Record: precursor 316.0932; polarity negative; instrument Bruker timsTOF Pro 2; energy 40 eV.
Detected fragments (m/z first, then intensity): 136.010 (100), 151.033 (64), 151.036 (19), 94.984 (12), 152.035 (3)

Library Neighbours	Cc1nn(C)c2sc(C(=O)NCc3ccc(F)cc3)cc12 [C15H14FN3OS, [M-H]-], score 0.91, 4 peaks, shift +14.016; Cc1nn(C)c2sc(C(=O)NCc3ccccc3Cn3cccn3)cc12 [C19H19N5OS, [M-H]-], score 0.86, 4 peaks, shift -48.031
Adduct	[M-H]-
Neutral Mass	317.0998
Candidate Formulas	C16H16FN3OS (+2.1 ppm), C10H19Cl2F2N5 (+6.1 ppm), C12H25Cl2NO2S (+6.8 ppm), C9H13F2N9S (+7.0 ppm); 51 CHNOPSFCl formulas within 10 ppm
Formula	C16H16FN3OS
Smiles	Cc1ccc(CNC(=O)c2cc3c(C)nn(C)c3s2)cc1F
